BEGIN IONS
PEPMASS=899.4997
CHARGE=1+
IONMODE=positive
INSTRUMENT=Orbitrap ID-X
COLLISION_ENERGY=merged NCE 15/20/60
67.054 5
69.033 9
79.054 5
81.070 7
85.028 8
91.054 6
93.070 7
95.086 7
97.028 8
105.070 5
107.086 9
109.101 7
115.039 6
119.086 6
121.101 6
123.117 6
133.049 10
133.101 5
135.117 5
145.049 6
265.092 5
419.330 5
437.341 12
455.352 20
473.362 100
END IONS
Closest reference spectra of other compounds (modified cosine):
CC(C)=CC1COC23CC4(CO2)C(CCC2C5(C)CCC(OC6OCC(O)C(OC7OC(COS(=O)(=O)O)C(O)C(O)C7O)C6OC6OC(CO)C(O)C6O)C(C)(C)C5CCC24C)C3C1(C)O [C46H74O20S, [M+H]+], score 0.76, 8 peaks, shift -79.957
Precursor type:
[M+H]+
Best-fit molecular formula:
C46H74O17
Main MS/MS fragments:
473.362 C30H49O4+; 455.352 C30H47O3+; 437.341 C30H45O2+; 133.049 C5H9O4+; 107.086 C8H11+; 97.028 C5H5O2+; 85.028 C4H5O2+; 69.033 C4H5O+
NPClassifier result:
Terpenoids > Triterpenoids > Dammarane and Protostane triterpenoids
Known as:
Bacopasaponin C
Annotated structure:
C1(OC2OCC(O)C(OC3OC(CO)C(O)C(O)C3O)C2OC2OC(CO)C(O)C2O)CCC2(C)C(CCC3(C)C2CCC2C4C5(CC23CO5)OCC(C=C(C)C)C4(C)O)C1(C)C
What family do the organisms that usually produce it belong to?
Plantaginaceae
